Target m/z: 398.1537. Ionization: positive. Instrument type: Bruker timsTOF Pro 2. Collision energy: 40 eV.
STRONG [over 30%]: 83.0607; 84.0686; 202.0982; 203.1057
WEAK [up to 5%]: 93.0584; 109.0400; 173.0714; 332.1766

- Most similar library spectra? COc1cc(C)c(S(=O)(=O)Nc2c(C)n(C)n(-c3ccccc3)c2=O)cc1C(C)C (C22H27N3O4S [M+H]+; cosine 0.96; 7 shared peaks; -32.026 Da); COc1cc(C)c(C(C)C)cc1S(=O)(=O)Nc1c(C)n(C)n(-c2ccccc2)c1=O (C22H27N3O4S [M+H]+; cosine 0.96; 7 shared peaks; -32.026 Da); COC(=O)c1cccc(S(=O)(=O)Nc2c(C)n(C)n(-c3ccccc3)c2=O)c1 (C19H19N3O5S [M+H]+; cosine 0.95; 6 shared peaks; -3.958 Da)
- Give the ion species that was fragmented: [M+H]+
- So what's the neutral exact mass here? 397.1460
- Composition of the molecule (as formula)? C21H23N3O3S
- Name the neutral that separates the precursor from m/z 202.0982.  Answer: C10H12O2S
- Can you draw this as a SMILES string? Cc1c(NS(=O)(=O)c2ccc3c(c2)CCCC3)c(=O)n(-c2ccccc2)n1C
